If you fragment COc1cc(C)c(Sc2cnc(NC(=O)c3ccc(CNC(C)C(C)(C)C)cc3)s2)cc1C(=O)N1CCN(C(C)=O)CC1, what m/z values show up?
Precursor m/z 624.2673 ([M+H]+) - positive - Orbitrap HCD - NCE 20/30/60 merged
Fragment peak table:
m/z 218.155=100%; 119.049=69%; 179.017=64%; 397.069=28%; 239.107=27%; 134.060=25%; 624.268=14%; 113.071=13%; 132.045=12%; 105.034=12%; 412.080=11%; 118.041=10%.
